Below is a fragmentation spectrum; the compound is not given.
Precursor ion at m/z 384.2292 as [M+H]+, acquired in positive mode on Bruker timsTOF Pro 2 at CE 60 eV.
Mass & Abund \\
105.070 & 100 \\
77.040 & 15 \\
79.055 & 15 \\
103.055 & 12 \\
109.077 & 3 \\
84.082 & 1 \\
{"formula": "C22H29N3O3", "smiles": "C(=O)(CCc1c(C)nn(Cc2ccc(C)cc2)c1C)N1CCC(C)(C(=O)O)C1"}
